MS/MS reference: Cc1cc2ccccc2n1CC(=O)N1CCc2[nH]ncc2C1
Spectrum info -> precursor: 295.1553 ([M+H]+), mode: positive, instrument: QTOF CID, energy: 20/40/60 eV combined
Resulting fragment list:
144.081:100 295.156:47 143.074:10 130.066:10 122.072:9 115.055:6 146.097:6 128.052:5
